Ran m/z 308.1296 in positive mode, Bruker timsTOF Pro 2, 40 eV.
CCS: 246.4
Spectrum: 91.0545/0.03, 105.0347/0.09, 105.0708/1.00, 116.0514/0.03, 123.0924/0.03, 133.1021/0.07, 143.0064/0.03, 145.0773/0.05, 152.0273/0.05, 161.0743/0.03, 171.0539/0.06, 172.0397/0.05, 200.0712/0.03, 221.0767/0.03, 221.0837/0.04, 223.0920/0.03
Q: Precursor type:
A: [M+Na]+
Q: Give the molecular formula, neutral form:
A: C14H23NO3S
Q: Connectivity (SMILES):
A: CCC(NS(=O)(=O)CC(C)OC)c1ccc(C)cc1
